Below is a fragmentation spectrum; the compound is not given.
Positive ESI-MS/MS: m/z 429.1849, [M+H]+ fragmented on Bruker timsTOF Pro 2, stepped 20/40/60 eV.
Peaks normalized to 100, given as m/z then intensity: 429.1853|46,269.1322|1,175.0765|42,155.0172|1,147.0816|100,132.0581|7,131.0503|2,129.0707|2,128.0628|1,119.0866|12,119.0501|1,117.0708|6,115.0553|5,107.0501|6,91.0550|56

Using [M+H]+, the arithmetic 429.1849 - 1.0073 gives 428.1776 Da for M.
Accurate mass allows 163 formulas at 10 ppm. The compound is C23H28N2O4S (+1.5 ppm, 11 rings plus double bonds).
Interpretation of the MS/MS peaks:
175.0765 C11H11O2+, loss of C12H18N2O2S
147.0816 C10H11O+, loss of C13H18N2O3S
132.0581 C9H8O+, loss of C14H21N2O3S
119.0866 C9H11+, loss of C14H18N2O4S
117.0708 C9H9+, loss of C14H20N2O4S
115.0553 C9H7+, loss of C14H22N2O4S
107.0501 C7H7O+, loss of C16H22N2O3S
91.0550 C7H7+, loss of C16H22N2O4S
Solution: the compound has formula C23H28N2O4S and SMILES COc1ccccc1C1(C(=O)NC2CCN(S(=O)(=O)c3ccc(C)cc3)CC2)CC1.
